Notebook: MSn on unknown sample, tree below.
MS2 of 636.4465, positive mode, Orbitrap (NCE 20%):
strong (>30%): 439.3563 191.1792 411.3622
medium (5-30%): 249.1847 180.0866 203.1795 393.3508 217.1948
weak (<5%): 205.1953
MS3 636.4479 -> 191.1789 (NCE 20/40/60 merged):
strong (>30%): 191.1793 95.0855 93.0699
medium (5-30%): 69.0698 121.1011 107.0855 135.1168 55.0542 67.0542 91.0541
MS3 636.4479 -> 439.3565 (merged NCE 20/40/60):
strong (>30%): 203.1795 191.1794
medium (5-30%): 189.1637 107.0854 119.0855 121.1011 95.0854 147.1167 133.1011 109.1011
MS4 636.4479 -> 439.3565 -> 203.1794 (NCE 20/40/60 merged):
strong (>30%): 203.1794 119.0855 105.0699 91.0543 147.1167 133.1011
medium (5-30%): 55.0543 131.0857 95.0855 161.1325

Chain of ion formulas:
C36H62NO8+ -(C22H39NO8)-> C14H23+
C36H62NO8+ -(C6H15NO6)-> C30H47O2+ -(C15H24O2)-> C15H23+
Question: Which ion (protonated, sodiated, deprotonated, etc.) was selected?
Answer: [M+NH4]+
Question: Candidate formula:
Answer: C36H58O8
Question: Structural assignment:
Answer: C1CC2(C)C(CCC3(C)C2CC=C2C4CC(C)(C)CCC4(C(=O)OC4OC(CO)C(O)C(O)C4O)CCC23C)C(C)(C)C1O
